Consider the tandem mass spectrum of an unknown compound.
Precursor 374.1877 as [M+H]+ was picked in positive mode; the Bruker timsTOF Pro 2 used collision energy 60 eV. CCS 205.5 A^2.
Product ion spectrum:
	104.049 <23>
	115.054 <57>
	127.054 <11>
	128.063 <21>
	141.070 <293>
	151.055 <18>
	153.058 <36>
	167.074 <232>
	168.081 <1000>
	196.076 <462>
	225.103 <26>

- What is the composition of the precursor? C23H24N3O2+
- What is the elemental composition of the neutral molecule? C23H23N3O2
- Can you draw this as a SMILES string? CCc1ccccc1NC(=O)CNC(=O)c1ccc(-c2ccccc2)nc1C
- Molecule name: N-(2-ethylphenyl)-2-[(2-methyl-6-phenylpyridin-3-yl)formamido]acetamide
